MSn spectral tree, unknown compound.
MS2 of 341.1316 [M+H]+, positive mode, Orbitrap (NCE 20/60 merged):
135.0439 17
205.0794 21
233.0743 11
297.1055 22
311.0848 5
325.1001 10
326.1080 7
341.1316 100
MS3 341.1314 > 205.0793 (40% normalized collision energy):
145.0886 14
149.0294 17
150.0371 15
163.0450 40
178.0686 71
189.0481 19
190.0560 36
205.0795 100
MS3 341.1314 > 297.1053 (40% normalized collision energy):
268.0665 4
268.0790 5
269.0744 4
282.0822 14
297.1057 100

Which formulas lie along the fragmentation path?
C19H21N2O2S+ -(C8H8O2)-> C11H13N2S+
C19H21N2O2S+ -(C2H4O)-> C17H17N2OS+
- Empirical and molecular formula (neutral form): C19H20N2O2S
- Annotated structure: CCc1c(C)nc2sc(C(=O)c3ccc(OC)cc3)c(N)c2c1C
